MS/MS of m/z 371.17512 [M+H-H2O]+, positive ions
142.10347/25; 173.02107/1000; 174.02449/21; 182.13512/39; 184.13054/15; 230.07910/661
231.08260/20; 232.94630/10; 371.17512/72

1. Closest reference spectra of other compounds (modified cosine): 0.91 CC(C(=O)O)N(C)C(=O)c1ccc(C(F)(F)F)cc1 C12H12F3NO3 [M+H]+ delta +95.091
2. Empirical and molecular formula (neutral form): C17H24BF3N2O4
3. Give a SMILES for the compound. CC(C)CC(NC(=O)C(C)(C)NC(=O)c1ccccc1C(F)(F)F)B(O)O
4. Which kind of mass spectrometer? Orbitrap ID-X
5. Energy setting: NCE 30
